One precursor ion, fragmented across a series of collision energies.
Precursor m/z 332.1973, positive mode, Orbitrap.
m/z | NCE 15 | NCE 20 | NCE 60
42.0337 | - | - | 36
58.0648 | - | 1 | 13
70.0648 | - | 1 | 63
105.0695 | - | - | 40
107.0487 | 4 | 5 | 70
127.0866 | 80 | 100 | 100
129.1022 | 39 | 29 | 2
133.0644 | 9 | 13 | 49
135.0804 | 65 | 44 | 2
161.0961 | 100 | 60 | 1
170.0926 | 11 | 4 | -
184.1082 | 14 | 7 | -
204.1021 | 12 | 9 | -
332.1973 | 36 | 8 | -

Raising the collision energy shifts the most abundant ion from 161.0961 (C11H13O+) to 127.0866 (C6H11N2O+).
What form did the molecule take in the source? [M+H]+
Molecular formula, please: C18H25N3O3
Molecular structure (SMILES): CCOc1ccc(C2CC2NC(=O)N2CC(=O)N(C)C(C)C2)cc1
Name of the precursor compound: N-[(1R,2S)-2-(4-ethoxyphenyl)cyclopropyl]-3,4-dimethyl-5-oxopiperazine-1-carboxamide
